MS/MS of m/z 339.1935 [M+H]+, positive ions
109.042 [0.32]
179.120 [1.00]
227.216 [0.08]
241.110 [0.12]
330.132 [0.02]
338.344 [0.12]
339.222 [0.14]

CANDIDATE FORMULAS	C17H26F4O2 (-2.0 ppm), C18H22N6O (+2.1 ppm), C15H32ClN2O2P (-8.2 ppm); 35 CHNOPSFCl formulas within 10 ppm
FORMULA	C18H22N6O
FRAGMENTS	179.120 C10H15N2O+
RDBE	11
SMILES	c1c(NC(=O)c2cnn(C(CC)CC)c2C)cccc1-c1cn[nH]n1
INSTRUMENT	Bruker timsTOF Pro 2
COLLISION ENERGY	20 eV
CCS	275.4
